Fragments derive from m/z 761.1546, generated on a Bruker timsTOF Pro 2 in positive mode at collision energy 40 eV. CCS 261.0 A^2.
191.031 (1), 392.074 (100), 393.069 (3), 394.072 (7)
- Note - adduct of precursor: [2M+Na]+
- Provide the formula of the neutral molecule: C20H16FNO3S
